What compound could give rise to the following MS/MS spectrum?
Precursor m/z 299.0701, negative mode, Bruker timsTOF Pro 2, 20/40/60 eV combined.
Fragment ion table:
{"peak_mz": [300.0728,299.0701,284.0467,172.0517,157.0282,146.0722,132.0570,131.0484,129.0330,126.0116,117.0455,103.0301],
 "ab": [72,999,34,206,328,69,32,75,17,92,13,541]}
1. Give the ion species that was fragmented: [M-H]-
2. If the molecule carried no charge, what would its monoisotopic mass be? 300.0778
3. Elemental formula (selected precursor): C15H12ClN4O-
4. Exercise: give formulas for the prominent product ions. 284.0467 C14H9ClN4O-; 172.0517 C9H6N3O-; 146.0722 C8H8N3-; 132.0570 C7H6N3-; 126.0116 C6H5ClN-; 103.0301 C6H3N2-
5. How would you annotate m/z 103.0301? C6H3N2-
6. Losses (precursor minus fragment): CH3 (a methyl radical) to 284.0467
7. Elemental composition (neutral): C15H13ClN4O
8. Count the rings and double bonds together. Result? 11
9. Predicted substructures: amide, aniline nitrogen, nitrile, benzene ring, pyridine, aryl chloride
10. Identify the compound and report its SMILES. CN(CC(=O)Nc1cccc(Cl)c1)c1ccc(C#N)nc1
